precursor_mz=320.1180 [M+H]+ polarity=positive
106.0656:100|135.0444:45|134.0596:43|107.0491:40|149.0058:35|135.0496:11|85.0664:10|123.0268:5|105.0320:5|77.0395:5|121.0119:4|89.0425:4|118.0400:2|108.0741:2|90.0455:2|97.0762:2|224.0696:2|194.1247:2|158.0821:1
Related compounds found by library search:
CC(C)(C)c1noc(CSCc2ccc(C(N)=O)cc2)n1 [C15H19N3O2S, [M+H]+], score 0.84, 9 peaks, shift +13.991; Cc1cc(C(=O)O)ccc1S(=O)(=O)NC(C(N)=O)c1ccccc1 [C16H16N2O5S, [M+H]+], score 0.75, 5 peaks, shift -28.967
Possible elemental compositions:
C14H17N5O2S (+1.3 ppm), C16H18ClN3O2 (+6.2 ppm), C10H23ClFN3O3S (-8.0 ppm); 52 CHNOPSFCl formulas within 10 ppm
What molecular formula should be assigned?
C14H17N5O2S
Major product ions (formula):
149.0058 C8H5OS+, 134.0596 C8H8NO+, 123.0268 C7H7S+, 107.0491 C7H7O+, 106.0656 C7H8N+, 105.0320 C7H5O+, 85.0664 C5H9O+, 77.0395 C6H5+
Q: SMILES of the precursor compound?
NC(=O)c1ccc(CSc2nnnn2C2CCOCC2)cc1
Which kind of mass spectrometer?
Bruker timsTOF Pro 2
Collision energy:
40 eV
Collision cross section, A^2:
175.2
